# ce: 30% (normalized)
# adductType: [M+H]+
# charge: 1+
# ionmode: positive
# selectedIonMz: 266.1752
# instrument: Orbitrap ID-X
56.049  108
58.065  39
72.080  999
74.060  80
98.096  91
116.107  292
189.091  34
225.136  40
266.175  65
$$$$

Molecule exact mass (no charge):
265.1678
Identify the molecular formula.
C15H23NO3
Fragment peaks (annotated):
116.107 C6H14NO+; 98.096 C6H12N+; 74.060 C3H8NO+; 72.080 C4H10N+; 56.049 C3H6N+
Can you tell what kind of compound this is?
Phenol ethers
Structural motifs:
alcohol; secondary amine; benzene ring
Proposed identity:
oxprenolol
Predicted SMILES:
C=CCOc1ccccc1OCC(O)CNC(C)C
